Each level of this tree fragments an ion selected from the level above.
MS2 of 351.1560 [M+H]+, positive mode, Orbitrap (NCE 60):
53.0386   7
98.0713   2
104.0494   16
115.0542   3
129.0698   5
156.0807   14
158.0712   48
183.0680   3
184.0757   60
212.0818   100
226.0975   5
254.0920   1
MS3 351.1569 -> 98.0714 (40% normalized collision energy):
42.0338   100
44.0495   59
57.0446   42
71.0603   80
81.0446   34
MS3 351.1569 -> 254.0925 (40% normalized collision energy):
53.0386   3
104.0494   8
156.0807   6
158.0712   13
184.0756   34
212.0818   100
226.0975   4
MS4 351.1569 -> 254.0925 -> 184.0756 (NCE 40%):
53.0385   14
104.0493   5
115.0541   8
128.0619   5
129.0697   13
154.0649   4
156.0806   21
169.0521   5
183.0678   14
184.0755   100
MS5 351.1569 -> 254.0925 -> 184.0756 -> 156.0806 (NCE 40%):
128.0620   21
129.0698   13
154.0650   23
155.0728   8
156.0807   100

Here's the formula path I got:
C18H19N6O2+ -(C14H11N3O2)-> C4H8N3+
C18H19N6O2+ -(C4H7N3)-> C14H12N3O2+
Formula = C18H18N6O2
Name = EiM08-38283
Smiles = Cc1nc2c3ccccc3[nH]n2c(=O)c1CCC(=O)Nc1cnn(C)c1
